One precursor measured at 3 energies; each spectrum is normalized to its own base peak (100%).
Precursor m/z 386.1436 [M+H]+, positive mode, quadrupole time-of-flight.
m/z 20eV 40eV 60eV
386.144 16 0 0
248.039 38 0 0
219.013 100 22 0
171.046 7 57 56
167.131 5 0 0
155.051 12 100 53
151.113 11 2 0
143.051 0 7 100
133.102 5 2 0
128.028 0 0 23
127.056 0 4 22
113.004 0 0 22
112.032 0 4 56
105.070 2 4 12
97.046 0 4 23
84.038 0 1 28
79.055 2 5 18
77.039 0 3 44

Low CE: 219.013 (C8H8FO4S+) most intense. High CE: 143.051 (C7H8FO2+) most intense.
Assigned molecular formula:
C18H24FNO5S
Output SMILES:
COc1cc(F)c(S(=O)(=O)N2CC3(CCOCC3)C2C2CC2)cc1OC
